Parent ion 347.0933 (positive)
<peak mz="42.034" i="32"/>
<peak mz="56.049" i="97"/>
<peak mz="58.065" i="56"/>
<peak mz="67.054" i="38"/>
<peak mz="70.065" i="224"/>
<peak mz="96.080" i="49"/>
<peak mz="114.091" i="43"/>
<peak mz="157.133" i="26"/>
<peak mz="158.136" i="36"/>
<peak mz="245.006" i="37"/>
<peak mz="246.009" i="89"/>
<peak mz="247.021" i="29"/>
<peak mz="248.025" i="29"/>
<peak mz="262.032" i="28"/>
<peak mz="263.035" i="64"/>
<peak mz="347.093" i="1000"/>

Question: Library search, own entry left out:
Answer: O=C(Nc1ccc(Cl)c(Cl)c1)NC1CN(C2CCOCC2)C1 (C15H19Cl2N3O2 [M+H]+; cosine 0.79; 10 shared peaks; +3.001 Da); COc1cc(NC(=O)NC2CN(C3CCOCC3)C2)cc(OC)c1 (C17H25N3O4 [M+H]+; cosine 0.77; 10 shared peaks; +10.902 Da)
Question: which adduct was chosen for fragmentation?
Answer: [M+H-H2O]+
Question: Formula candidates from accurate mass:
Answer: C18H17FO7 (+2.1 ppm), C15H22Cl2N2O4 (+2.5 ppm), C13H27Cl2FN2S2 (-3.0 ppm), C21H17ClN2O2 (-3.5 ppm), C13H18ClFN4O5 (+4.4 ppm); 67 CHNOPSFCl formulas within 5 ppm
Question: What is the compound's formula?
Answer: C21H17ClN2O2
Question: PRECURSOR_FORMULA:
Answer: C21H16ClN2O+
Question: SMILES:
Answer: O=C(c1ccc(=O)n(Cc2ccccc2Cl)c1)N1CCc2ccccc21
Question: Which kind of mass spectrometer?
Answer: Orbitrap ID-X, MSn scans merged into one pseudo-MS2
Question: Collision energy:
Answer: merged NCE 20/40/45/60
